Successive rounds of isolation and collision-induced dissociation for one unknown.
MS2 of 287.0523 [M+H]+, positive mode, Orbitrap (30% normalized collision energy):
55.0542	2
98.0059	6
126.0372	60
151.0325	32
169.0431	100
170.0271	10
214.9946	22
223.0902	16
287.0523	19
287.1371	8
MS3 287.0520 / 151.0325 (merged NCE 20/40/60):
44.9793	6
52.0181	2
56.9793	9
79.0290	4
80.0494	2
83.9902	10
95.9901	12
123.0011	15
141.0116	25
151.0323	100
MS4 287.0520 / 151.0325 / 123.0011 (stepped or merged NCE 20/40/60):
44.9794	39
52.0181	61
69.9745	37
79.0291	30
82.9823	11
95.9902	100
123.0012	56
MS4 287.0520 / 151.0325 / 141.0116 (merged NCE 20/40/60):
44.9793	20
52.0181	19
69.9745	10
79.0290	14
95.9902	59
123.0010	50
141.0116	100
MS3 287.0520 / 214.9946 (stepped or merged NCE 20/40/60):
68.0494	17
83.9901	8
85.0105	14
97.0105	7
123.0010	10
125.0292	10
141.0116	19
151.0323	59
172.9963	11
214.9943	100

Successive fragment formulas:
C11H15N2O3S2+, minus C4H8O3S gives C7H7N2S+, minus C2H4 gives C5H3N2S+
C11H15N2O3S2+, minus C4H8O gives C7H7N2O2S2+
{"formula": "C11H14N2O3S2", "smiles": "O=C(NS(=O)(=O)C1CCC1)c1cnc(C2CC2)s1"}
